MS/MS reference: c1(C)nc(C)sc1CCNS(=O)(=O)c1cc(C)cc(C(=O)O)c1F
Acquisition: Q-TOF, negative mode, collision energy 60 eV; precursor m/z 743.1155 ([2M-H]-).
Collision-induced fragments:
104.051 3
126.038 12
155.017 25
168.012 14
170.028 6
173.008 8
188.019 55
216.086 2
243.096 3
307.059 55
327.064 100
CCS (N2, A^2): 258.0
